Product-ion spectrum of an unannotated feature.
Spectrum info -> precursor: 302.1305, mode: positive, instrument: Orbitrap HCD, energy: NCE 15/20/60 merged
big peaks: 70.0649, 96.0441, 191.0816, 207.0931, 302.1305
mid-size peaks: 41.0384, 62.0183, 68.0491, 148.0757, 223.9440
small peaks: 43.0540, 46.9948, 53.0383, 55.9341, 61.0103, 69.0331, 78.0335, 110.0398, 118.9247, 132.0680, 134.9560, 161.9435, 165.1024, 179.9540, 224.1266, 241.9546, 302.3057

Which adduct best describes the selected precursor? [M+H]+. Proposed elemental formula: C16H16FN3O2. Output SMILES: O=C(Nc1ccc(F)cc1)N1CCC(Oc2ccccn2)C1. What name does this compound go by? N-(4-fluorophenyl)-3-(pyridin-2-yloxy)pyrrolidine-1-carboxamide.
